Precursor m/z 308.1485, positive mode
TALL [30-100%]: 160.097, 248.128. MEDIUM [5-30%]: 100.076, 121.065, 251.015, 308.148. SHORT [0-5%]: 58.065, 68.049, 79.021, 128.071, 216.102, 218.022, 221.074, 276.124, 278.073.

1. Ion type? [M+H]+
2. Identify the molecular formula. C16H21NO5
3. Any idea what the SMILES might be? COC(=O)C1CC(OC)CN1C(=O)Cc1cccc(OC)c1
4. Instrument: Orbitrap ID-X
5. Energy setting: 20% (normalized)
